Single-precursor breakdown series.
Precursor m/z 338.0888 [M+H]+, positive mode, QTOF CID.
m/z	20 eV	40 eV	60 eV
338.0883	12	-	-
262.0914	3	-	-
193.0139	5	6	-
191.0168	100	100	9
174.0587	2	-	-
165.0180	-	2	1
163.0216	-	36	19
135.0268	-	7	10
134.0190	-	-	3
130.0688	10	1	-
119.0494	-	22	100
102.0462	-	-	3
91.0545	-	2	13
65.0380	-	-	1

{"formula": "C16H19NO3S2", "smiles": "c1cc(-c2ccc(C)o2)sc1C(=O)N1CCS(=O)C(C)(C)C1"}
